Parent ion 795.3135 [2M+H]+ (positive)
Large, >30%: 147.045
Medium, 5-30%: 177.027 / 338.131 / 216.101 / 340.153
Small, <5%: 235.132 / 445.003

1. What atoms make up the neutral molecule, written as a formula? C22H23NO6
2. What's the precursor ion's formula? C44H47N2O12+
3. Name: 2-[2-(2,3-dihydro-1-benzofuran-5-carbonyl)-6,7-dimethoxy-1,2,3,4-tetrahydroisoquinolin-1-yl]acetic acid
4. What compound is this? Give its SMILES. COc1cc2c(cc1OC)C(CC(=O)O)N(C(=O)c1ccc3c(c1)CCO3)CC2
5. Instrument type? Bruker timsTOF Pro 2
6. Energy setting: 60 eV
7. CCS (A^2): 278.0
